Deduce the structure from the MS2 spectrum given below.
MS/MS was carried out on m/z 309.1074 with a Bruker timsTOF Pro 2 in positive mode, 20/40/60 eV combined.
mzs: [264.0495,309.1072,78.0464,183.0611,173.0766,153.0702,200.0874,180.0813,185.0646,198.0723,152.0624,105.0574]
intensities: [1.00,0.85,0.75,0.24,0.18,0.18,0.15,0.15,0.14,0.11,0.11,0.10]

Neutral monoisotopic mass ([M+H]+): 309.1074 - 1.0073 = 308.1001 Da
Taking C15H17FN2O2S from the 52 candidates at 10 ppm (+2.1 ppm error, RDBE 8).
Main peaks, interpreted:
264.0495 C13H11FNO2S+, loss of dimethylamine or ethylamine (C2H7N)
105.0574 C7H7N+, loss of C8H11FNO2S
78.0464 C6H6+, loss of C9H12FN2O2S
Likely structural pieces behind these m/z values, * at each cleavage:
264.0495 *Cc1cccc(NS(=O)(=O)c2cccc(F)c2)c1
105.0574 *Cc1cccc(N*)c1
Correct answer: CN(C)Cc1cccc(NS(=O)(=O)c2cccc(F)c2)c1 with formula C15H17FN2O2S
